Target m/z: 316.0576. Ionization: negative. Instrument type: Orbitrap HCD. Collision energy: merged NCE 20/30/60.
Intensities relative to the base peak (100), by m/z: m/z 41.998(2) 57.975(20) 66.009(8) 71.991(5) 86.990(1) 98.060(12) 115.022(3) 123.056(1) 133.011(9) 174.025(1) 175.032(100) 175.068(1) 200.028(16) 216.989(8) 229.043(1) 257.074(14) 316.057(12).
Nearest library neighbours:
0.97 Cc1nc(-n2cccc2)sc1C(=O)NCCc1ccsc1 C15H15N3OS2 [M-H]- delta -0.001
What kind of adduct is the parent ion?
[M-H]-
Give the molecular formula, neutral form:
C15H15N3OS2
Precursor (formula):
C15H14N3OS2-
Anything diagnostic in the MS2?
41.998 = cyanate
Functional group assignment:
amide, benzene ring, thiazole
Top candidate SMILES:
c1(-c2ccccc2)csc(NC(=S)NC(=O)C2CCC2)n1
